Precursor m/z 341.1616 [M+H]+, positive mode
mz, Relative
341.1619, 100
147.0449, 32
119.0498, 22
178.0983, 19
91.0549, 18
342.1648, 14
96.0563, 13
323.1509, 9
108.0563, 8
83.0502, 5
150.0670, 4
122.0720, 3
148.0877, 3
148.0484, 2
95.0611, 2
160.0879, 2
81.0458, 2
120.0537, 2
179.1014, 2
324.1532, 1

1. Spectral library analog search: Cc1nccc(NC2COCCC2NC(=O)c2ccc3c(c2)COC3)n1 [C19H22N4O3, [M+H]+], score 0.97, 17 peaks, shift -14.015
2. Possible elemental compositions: C18H20N4O3 (+2.3 ppm), C10H21F5N4O3 (+2.8 ppm), C13H20F4N4O2 (+6.1 ppm), C11H25N4O6P (+9.3 ppm); 48 CHNOPSFCl formulas within 10 ppm
3. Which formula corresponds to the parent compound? C18H20N4O3
4. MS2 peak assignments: 178.0983 C9H12N3O+, 147.0449 C9H7O2+, 119.0498 C8H7O+, 96.0563 C4H6N3+, 91.0549 C7H7+
5. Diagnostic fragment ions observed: 91.0549 = benzyl/tropylium
6. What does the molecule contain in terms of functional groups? amide; benzene ring; pyrimidine
7. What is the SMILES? N(c1ccncn1)C1COCCC1NC(=O)c1ccc2c(c1)COC2
8. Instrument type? Bruker timsTOF Pro 2
9. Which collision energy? stepped 20/40/60 eV
10. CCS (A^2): 190.5
